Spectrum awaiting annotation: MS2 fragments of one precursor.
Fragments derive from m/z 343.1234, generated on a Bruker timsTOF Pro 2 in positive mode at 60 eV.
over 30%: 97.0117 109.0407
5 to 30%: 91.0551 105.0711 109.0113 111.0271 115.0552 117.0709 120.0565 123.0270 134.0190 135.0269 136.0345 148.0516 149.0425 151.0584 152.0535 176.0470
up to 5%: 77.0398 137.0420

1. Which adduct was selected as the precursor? [M+H]+
2. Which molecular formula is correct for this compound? C17H18N4O2S
3. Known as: 1-[5-(1-methyl-1H-pyrazol-3-yl)-1,2-oxazole-3-carbonyl]-4-(thiophen-3-yl)piperidine
4. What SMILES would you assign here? Cn1ccc(-c2cc(C(=O)N3CCC(c4ccsc4)CC3)no2)n1
